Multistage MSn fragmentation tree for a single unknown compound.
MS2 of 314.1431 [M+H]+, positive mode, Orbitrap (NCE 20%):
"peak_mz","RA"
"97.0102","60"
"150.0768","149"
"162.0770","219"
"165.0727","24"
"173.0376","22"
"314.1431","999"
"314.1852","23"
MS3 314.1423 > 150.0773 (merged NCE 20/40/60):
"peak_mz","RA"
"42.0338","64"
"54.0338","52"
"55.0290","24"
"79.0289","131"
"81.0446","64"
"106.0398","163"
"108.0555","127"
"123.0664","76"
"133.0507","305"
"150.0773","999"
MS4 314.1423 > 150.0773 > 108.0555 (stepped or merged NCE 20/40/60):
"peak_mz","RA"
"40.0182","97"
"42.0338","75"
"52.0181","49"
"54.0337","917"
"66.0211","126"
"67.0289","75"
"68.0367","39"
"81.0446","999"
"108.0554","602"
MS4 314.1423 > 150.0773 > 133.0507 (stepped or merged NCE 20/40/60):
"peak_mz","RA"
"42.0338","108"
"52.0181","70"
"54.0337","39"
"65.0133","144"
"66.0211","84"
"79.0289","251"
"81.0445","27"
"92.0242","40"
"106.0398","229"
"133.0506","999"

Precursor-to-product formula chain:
C16H20N5S+ -(C10H12S)-> C6H8N5+ -(CH2N2)-> C5H6N3+
C16H20N5S+ -(C10H12S)-> C6H8N5+ -(H3N)-> C6H5N4+
So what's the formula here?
C16H19N5S
Predicted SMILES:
Cn1cnc2c(NCC3(c4ccsc4)CCCC3)ncnc21
